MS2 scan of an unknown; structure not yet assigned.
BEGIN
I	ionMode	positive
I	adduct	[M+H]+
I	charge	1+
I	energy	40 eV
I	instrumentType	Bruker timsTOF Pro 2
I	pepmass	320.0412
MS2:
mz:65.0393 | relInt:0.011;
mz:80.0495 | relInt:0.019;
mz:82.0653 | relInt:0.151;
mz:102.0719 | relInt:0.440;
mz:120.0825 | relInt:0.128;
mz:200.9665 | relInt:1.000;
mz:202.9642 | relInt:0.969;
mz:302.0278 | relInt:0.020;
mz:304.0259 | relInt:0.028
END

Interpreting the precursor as [M+H]+ gives M = 320.0412 - 1.0073, i.e. 319.0339 Da.
The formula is C11H15BrFN3O2 (+2.4 ppm, RDBE 5).
Annotated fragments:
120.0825 C5H11FNO+, loss of C6H5BrN2O
102.0719 C5H9FN+, loss of C6H7BrN2O2
82.0653 C5H8N+, loss of C6H8BrFN2O2
Best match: O=C(c1[nH]nc(CC)c1Br)N1CC(F)CC1CO [C11H15BrFN3O2]
